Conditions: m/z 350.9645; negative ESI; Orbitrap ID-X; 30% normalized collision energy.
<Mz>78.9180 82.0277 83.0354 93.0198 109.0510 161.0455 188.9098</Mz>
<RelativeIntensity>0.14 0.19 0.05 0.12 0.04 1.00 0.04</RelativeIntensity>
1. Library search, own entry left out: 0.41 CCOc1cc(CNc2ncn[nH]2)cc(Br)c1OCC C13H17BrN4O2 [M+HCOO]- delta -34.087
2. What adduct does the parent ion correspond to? [M-H]-
3. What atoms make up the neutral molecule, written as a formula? C13H10BrClN4O
4. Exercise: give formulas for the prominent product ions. 188.9098 C6H3BrCl-, 161.0455 C7H5N4O-, 83.0354 C2H3N4-, 82.0277 C2H2N4-, 78.9180 Br-
5. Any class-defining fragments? 78.9180 = bromide
6. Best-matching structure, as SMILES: Clc1cc(Br)ccc1-c1ccc(CNc2ncn[nH]2)o1
